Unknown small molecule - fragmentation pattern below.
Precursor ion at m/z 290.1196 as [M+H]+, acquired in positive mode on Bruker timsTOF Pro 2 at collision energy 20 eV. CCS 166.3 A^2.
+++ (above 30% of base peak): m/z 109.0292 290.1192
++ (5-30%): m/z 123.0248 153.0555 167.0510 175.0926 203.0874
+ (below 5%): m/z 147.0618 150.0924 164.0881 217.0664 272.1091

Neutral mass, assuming [M+H]+: 290.1196 - 1.0073 = 289.1123 Da.
Elemental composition C16H16FNO3 (+3.1 ppm, RDBE 9), picked from 28 formulas within 10 ppm.
Annotated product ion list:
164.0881 C10H11FN+, loss of C6H6O3
153.0555 C8H9O3+, loss of C8H8FN
123.0248 C7H4FO+, loss of C9H13NO2
Substructure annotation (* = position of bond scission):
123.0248 *OC(*)c1ccc(F)cc1
We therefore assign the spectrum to Cc1occc1C(=O)N1CCOC(c2ccc(F)cc2)C1, a compound of formula C16H16FNO3.
